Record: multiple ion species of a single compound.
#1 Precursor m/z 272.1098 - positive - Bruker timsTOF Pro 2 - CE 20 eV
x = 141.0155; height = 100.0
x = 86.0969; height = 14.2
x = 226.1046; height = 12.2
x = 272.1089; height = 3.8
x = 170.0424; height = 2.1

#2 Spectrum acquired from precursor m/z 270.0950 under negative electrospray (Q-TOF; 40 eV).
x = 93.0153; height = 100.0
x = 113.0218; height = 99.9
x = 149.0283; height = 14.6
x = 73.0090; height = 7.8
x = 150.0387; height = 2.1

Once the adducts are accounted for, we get 271.1025 from 272.1098 as [M+H]+; 271.1023 from 270.0950 as [M-H]-.
Q: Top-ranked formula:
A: C13H15F2NO3
Q: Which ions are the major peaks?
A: from the [M-H]- precursor, 149.0283 C8H4FNO-; 113.0218 C6H3F2-
Q: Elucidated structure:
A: CC(C)CN(CC(=O)O)C(=O)c1cc(F)ccc1F
